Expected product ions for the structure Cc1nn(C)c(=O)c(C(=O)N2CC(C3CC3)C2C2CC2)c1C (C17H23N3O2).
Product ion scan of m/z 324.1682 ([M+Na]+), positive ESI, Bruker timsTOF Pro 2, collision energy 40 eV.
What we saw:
216.075	999	C9H11N3NaO2+
187.048	865	C8H8N2NaO2+
189.105	82
189.100	32
179.095	27
126.092	24	C7H12NO+
